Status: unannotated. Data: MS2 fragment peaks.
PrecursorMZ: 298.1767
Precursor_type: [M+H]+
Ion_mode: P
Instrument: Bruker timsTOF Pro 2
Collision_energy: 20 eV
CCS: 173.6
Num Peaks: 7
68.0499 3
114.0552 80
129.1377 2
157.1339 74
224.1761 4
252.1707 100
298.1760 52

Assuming [M+H]+, what neutral mass results? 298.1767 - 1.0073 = 297.1694 Da.
Within 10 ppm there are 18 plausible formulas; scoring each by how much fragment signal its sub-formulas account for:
C14H23N3O4 +1.9 ppm, 100%
C11H24FN3O5 -1.9 ppm, 68%
C8H24N7O3P +5.4 ppm, 100%
C12H20FN7O -6.4 ppm, 70%
C13H26F2NO2P +8.4 ppm, 71%
Equal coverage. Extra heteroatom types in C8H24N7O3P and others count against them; C14H23N3O4 stands (+1.9 ppm, RDBE 5).
Interpretation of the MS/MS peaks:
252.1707 C13H22N3O2+, loss of formic acid (or H2O + CO) (CH2O2)
224.1761 C12H22N3O+, loss of C2H2O3
157.1339 C8H17N2O+, loss of C6H7NO3
114.0552 C5H8NO2+, loss of C9H16N2O2
68.0499 C4H6N+, loss of C10H18N2O4
Matched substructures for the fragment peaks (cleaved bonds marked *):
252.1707 *C1CCC(C(=O)N2CCN(CC(C)C)C(=O)C2)N1
157.1339 *N1CCN(CC(C)C)C(=O)C1
114.0552 *C1CCC(C(=O)O)N1
68.0499 *C1CCC(*)N1
What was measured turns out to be CC(C)CN1CCN(C(=O)C2CCC(C(=O)O)N2)CC1=O, i.e. C14H23N3O4.
